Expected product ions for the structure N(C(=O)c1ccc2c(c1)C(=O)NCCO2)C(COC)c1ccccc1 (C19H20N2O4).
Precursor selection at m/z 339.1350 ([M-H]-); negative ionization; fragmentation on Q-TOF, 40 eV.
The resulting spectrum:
93.0344 ... 0.42, 118.0318 ... 0.03,
118.0673 ... 0.04, 120.0236 ... 0.07,
135.0444 ... 0.08, 144.0436 ... 0.04,
144.0548 ... 0.03, 162.0559 ... 0.41,
170.0619 ... 0.04, 174.0567 ... 0.05,
185.0348 ... 0.05, 189.0443 ... 0.03,
192.0807 ... 0.03, 204.0685 ... 0.14,
238.0878 ... 1.00, 239.0819 ... 0.03,
292.0840 ... 0.05, 307.1094 ... 0.11
